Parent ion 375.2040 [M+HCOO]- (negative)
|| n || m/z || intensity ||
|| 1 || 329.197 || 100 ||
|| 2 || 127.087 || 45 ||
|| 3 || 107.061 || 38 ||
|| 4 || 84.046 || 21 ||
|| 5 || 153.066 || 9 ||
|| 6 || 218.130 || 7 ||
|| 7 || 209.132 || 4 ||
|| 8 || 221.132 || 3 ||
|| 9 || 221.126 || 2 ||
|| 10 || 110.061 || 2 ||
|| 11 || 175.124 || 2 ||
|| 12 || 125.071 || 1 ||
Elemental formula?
C18H26N4O2
Which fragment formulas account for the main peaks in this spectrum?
329.197 C18H25N4O2-; 153.066 C7H9N2O2-; 127.087 C6H11N2O-; 107.061 C6H7N2-; 84.046 C4H6NO-
Give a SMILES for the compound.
Cc1ccc(N2CCC(C(=O)NCCNC(=O)C3CC3)CC2)nc1
Instrument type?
Bruker timsTOF Pro 2
Collision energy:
40 eV
Collision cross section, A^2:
203.0
